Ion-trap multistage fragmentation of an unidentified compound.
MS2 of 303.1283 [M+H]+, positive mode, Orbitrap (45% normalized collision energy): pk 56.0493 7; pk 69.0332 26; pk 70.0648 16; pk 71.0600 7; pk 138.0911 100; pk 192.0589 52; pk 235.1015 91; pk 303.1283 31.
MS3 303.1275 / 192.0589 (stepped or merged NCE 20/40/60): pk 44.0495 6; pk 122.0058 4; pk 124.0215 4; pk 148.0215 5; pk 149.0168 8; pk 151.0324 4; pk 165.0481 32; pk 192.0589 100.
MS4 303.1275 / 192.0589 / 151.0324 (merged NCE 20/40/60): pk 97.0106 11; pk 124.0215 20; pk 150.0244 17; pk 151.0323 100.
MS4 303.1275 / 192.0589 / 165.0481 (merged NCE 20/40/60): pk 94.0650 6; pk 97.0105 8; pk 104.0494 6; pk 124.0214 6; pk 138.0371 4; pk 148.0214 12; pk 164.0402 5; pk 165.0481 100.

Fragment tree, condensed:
C15H19N4OS+, minus C6H9NO gives C9H10N3S+, minus C2H3N gives C7H7N2S+
C15H19N4OS+, minus C6H9NO gives C9H10N3S+, minus CHN gives C8H9N2S+
Q: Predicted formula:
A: C15H18N4OS
Q: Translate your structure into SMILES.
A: Cc1csc2c(N3CCN(C(=O)C4CC4)CC3)ncnc12
